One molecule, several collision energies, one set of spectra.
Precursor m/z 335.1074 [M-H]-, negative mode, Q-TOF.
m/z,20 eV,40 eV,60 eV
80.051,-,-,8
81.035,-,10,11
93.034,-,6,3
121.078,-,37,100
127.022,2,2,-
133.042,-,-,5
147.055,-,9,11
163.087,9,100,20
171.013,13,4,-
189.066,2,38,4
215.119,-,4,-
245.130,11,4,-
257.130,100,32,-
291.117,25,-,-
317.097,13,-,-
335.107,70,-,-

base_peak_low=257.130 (C15H17N2O2-); base_peak_high=121.078 (C7H9N2-)
- What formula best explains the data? C16H20N2O4S
- Tentative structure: CC(=O)Nc1cc(NC(=O)CC2(C(=O)O)CCSC2)ccc1C
